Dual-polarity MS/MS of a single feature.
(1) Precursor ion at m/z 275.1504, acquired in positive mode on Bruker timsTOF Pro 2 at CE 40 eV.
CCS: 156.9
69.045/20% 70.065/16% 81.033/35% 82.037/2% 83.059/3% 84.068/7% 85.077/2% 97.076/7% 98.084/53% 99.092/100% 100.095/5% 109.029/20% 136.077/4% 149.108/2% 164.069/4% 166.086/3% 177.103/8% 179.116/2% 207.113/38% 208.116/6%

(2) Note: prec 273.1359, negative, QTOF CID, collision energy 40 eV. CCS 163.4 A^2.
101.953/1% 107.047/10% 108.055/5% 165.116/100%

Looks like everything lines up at 274.1431 from 275.1504 as [M+H]+, 274.1432 from 273.1359 as [M-H]- neutral.
Formula	C14H18N4O2
Fragments	from the [M+H]+ precursor, 207.113 C11H15N2O2+; 109.029 C6H5O2+; 99.092 C5H11N2+; 98.084 C5H10N2+; 81.033 C5H5O+
Smiles	CN1CCN(C(=O)Cc2ccoc2)CC1c1ncc[nH]1
